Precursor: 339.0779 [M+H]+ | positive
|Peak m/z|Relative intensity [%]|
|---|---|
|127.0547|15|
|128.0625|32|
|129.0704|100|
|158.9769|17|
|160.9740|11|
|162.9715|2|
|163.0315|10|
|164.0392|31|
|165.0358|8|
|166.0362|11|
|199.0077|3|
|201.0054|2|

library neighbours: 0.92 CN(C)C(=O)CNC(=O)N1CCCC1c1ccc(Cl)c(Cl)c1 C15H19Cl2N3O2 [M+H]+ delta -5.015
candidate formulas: C20H15ClO3 (-1.0 ppm), C15H16Cl2N4O (+1.5 ppm), C15H24Cl2S2 (+2.9 ppm); 110 CHNOPSFCl formulas within 10 ppm
formula: C15H16Cl2N4O
precursor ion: C15H17Cl2N4O+
fragments: 164.0392 C10H9Cl+, 163.0315 C10H8Cl+, 158.9769 C7H5Cl2+, 129.0704 C10H9+, 128.0625 C10H8+, 127.0547 C10H7+
smiles: O=C(CCn1cncn1)N1CCCC1c1ccc(Cl)c(Cl)c1
name: 1-[2-(3,4-dichlorophenyl)pyrrolidin-1-yl]-3-(1H-1,2,4-triazol-1-yl)propan-1-one
instrument: Bruker timsTOF Pro 2
collision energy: 60 eV
ccs: 167.6
